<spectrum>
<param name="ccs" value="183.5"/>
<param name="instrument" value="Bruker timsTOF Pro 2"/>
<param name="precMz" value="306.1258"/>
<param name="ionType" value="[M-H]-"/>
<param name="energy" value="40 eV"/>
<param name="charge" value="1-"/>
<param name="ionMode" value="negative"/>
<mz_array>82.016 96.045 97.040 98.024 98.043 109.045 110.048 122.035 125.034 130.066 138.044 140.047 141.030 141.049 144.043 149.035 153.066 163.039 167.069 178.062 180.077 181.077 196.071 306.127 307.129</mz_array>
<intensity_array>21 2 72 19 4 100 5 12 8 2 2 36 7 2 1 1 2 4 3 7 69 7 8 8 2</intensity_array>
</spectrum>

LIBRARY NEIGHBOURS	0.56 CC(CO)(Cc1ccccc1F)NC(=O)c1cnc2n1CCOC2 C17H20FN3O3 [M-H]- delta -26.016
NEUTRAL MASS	307.1332
FORMULA	C15H18FN3O3
SMILES	Cn1nc(C(=O)NC(C)(CO)Cc2ccccc2F)cc1O
